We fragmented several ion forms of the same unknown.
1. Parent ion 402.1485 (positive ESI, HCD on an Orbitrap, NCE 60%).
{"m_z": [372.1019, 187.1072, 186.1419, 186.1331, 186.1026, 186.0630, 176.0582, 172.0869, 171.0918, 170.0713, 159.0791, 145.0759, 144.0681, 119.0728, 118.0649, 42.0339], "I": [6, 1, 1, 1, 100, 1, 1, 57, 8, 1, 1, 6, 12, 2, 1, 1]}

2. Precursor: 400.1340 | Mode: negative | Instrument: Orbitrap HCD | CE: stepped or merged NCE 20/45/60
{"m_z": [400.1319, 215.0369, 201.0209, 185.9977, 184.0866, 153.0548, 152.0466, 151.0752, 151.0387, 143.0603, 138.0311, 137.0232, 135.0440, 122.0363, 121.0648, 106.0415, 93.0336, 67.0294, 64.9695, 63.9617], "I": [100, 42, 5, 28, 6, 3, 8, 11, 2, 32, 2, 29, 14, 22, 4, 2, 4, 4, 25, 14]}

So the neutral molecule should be 401.1412 from 402.1485 as [M+H]+, 401.1413 from 400.1340 as [M-H]-.
formula: C20H23N3O4S
smiles: COc1cc(S(=O)(=O)NC(C)c2ccc(-n3ccnc3)cc2)c(OC)cc1C
